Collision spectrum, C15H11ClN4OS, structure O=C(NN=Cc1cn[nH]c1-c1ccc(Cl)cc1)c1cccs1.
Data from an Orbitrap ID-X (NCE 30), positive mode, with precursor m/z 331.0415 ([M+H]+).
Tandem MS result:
strong (>30%): 204.0321 110.9896
medium (5-30%): 331.0416 247.0380 179.0368 176.0260 153.0113 149.0150 141.0570 128.0161 126.0005 110.0056 85.0103
weak (<5%): 186.0659 168.0554
